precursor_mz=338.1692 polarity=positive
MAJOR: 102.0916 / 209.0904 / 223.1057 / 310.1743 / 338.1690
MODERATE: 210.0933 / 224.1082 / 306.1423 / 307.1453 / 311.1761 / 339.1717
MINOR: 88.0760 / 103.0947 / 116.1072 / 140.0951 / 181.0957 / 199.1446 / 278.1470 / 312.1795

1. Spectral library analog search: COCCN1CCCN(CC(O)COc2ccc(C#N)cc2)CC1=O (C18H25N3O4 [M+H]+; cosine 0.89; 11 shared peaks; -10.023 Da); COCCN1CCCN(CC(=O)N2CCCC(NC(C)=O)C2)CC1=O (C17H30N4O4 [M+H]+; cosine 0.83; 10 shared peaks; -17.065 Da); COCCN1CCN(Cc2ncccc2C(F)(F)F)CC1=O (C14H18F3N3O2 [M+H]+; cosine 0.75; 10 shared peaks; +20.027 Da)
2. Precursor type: [M+H]+
3. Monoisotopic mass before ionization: 337.1613
4. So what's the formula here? C14H22F3N3O3
5. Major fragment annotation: 310.1743 C13H23F3N3O2+; 209.0904 C8H12F3N2O+; 102.0916 C5H12NO+
6. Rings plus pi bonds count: 4
7. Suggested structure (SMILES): COCCN1CCCN(C2CCN(CC(F)(F)F)C2=O)CC1=O
8. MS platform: Bruker timsTOF Pro 2
9. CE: 20 eV
10. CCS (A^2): 166.9
